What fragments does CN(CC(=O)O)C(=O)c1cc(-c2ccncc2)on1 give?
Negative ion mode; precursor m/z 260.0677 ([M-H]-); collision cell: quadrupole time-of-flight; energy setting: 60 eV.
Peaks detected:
(65.9978 0.48) C3NO-, (78.0338 0.49) C5H4N-, (102.0330 0.13), (103.0295 1.00), (116.0374 0.23) C4H6NO3-, (118.0299 0.10), (131.0387 0.19), (145.0404 0.51) C8H5N2O-
Collision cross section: 161.4
